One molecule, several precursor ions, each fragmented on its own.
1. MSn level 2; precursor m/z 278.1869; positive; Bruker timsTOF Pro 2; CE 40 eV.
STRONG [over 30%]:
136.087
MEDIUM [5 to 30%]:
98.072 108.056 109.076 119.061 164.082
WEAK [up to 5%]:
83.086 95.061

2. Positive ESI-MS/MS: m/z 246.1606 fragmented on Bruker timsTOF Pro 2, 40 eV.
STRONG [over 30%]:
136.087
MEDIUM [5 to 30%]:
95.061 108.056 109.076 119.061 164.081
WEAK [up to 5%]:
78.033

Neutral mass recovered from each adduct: 277.1796 from 278.1869 as [M+H]+; 277.1795 from 246.1606 as [M+H-CH3OH]+.
{"formula": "C15H23N3O2", "fragments": "from the [M+H]+ precursor, 164.082 C8H10N3O+, 136.087 C7H10N3+, 119.061 C7H7N2+, 109.076 C6H9N2+, 98.072 C4H8N3+", "smiles": "COC1CC1C(=O)Nc1cc(C)n(C2CCCCC2)n1"}
